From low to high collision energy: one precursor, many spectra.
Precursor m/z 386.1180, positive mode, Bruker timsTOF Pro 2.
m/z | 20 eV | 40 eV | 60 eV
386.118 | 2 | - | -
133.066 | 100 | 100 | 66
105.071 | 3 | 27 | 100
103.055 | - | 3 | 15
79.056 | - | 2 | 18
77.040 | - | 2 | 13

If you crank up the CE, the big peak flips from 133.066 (C9H9O+) to 105.071 (C8H9+).
Question: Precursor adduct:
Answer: [M+H]+
Question: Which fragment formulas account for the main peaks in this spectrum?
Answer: 133.066 C9H9O+, 105.071 C8H9+, 103.055 C8H7+, 79.056 C6H7+, 77.040 C6H5+
Question: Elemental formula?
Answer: C19H19N3O4S
Question: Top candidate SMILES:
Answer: Cc1ccc(S(=O)(=O)n2nc(OC(=O)c3cccc(C)c3C)cc2N)cc1
